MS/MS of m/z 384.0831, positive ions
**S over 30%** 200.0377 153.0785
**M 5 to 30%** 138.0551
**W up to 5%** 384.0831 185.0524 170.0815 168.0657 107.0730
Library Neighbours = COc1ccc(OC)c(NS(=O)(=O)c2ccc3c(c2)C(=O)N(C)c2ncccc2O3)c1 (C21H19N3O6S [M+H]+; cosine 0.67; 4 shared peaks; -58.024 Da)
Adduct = [M+H]+
Formula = C16H15F2N3O4S
Fragments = 200.0377 C8H10NO3S+, 153.0785 C8H11NO2+, 138.0551 C7H8NO2+
Class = Organoheterocyclic compounds > Benzimidazoles > Sulfinylbenzimidazoles
Smiles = COc1ccnc(C[S+]([O-])c2nc3ccc(OC(F)F)cc3[nH]2)c1OC
Name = pantoprazole
Instrument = Orbitrap ID-X
Collision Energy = 15% (normalized)
